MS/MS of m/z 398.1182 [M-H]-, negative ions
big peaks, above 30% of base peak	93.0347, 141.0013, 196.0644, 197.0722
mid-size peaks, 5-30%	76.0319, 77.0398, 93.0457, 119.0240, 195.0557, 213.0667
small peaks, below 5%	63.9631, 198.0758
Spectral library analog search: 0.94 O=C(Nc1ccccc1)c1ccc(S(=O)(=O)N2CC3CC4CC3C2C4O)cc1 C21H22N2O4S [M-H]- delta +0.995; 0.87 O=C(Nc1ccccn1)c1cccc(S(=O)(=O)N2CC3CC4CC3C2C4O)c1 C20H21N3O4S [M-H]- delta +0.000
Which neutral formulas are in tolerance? C20H21N3O4S (+0.5 ppm), C15H21F4N3O3S (+3.8 ppm), C10H22ClF4N7OS (+5.9 ppm), C14H26ClN3O6S (+6.0 ppm); 147 CHNOPSFCl formulas within 10 ppm
Chemical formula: C20H21N3O4S
What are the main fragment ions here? 197.0722 C12H9N2O-, 195.0557 C12H7N2O-, 141.0013 C6H5O2S-, 93.0347 C6H5O-, 77.0398 C6H5-
Present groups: amide; alcohol; sulfonamide; benzene ring; pyridine; pyrrolidine
Molecular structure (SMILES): O=C(Nc1ccccn1)c1ccc(S(=O)(=O)N2CC3CC4CC3C2C4O)cc1
Instrument: Bruker timsTOF Pro 2
Energy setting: 60 eV
CCS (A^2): 200.9
